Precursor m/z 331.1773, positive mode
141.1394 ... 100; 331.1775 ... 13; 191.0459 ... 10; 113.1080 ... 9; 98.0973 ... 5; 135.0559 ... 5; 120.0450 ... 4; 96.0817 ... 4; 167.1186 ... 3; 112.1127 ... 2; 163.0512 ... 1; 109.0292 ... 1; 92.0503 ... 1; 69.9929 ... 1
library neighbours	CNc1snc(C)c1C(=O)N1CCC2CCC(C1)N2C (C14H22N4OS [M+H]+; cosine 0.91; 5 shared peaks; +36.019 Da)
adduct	[M+H]+
neutral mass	330.1692
formula	C17H22N4O3
precursor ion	C17H23N4O3+
rdbe	9
smiles	Cc1occc1-c1cc(NC(=O)N2CCC3CCC(C2)N3C)no1
instrument	Bruker timsTOF Pro 2
collision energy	stepped 20/40/60 eV
ccs	177.6
